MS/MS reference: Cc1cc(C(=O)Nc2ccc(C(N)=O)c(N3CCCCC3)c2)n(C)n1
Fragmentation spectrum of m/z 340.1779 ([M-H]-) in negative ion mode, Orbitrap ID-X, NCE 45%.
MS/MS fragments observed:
41.9981 <49> 54.0344 <32> 95.0610 <22> 117.0452 <4> 139.0507 <2> 143.0246 <3> 175.0378 <2> 175.1234 <4>
226.0984 <4> 239.0932 <12> 244.1085 <57> 253.0962 <11> 257.1040 <7> 278.1041 <7> 322.1669 <100> 340.1777 <3>
